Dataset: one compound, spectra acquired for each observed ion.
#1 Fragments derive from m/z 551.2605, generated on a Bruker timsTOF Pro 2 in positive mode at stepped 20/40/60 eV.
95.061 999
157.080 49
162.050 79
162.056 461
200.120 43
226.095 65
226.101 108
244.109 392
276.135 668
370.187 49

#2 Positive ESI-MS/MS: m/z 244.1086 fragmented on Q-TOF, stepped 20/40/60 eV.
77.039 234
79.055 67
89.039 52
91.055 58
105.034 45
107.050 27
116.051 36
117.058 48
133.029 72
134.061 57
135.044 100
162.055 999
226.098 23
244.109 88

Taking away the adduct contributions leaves 275.1266 from 551.2605 as [2M+H]+, 275.1275 from 244.1086 as [M+H-CH3OH]+.
What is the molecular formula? C14H17N3O3
What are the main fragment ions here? from the [2M+H]+ precursor, 276.135 C14H18N3O3+; 244.109 C13H14N3O2+; 162.056 C9H8NO2+; 95.061 C5H7N2+
Proposed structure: COCc1cc(NCc2c[nH]nc2C)cc(C(=O)O)c1
Compound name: 3-(methoxymethyl)-5-{[(3-methyl-1H-pyrazol-4-yl)methyl]amino}benzoic acid
